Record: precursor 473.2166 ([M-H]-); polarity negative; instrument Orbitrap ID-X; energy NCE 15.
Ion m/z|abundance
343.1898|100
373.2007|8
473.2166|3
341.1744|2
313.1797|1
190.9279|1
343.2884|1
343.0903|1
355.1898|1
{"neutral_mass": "474.2254", "formula": "C26H34O8", "fragments": "373.2007 C22H29O5-; 343.1898 C21H27O4-", "name": "Methylprednisolone hemisuccinate", "smiles": "C(OC(=O)CCC(=O)O)C(=O)C1(O)CCC2C3CC(C)C4=CC(=O)C=CC4(C)C3C(O)CC21C"}
